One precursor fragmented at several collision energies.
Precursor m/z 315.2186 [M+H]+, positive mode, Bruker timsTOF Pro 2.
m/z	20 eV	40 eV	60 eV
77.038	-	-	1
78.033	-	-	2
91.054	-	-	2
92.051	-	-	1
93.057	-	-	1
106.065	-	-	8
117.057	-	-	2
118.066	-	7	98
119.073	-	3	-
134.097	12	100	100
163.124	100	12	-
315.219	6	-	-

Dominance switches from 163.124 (C10H15N2+) to 134.097 (C9H12N+) across the collision energy range.
FRAGMENTS	163.124 C10H15N2+; 134.097 C9H12N+; 118.066 C8H8N+
FORMULA	C18H26N4O
SMILES	CCc1cccnc1C(C)NCC1CCOC1c1cnn(C)c1
